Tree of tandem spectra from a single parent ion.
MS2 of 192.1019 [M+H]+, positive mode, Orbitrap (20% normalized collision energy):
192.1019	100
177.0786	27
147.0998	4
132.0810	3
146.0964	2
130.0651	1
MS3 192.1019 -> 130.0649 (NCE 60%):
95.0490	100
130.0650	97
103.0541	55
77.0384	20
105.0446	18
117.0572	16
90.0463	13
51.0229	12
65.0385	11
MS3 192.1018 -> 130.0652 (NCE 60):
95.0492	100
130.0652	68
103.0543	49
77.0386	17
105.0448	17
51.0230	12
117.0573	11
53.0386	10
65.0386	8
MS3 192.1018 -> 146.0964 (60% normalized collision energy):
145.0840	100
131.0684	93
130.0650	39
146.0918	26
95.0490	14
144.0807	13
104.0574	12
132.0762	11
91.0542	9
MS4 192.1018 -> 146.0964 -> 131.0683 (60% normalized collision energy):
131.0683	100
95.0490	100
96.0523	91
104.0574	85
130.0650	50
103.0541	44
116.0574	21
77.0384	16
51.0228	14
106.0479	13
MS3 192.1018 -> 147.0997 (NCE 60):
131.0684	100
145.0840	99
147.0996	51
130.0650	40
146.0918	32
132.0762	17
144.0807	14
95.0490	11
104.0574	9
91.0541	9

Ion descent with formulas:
C11H14NO2+ -(C2H6O2)-> C9H8N+
C11H14NO2+ -(C2H6O2)-> C9H8N+
C11H14NO2+ -(CH2O2)-> C10H12N+
Formula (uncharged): C11H13NO2
Assigned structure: CN1CCc2cc(CC(=O)O)ccc21
